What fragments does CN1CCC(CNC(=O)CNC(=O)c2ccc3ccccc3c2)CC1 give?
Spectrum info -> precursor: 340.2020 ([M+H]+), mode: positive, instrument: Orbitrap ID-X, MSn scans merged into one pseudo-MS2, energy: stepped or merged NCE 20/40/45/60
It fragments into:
MID, 5 to 30%: 51.0230 [C4H3+] 77.0386 [C6H5+] 95.0491 [C6H7O+] 112.1119 [C7H14N+] 117.0698 126.0464 [C10H6+] 127.0542 [C10H7+] 129.1386 [C7H17N2+] 155.0602
HIGH, over 30%: 145.0647 155.0491 [C11H7O+] 340.2020 [C20H26N3O2+]
